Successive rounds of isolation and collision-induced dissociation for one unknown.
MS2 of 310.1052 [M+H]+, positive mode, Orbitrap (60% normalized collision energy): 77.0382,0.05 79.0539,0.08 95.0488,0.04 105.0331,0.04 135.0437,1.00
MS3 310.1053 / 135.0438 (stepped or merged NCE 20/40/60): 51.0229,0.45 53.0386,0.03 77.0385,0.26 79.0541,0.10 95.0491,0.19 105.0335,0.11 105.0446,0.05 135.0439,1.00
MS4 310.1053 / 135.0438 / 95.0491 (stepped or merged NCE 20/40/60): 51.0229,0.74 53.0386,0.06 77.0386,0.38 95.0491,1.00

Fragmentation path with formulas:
C16H15F3NO2+, minus C8H8F3N gives C8H7O2+, minus C2O gives C6H7O+
Best-fit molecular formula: C16H14F3NO2
Suggested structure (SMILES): FC(F)(F)c1ccccc1CNCc1ccc2c(c1)OCO2
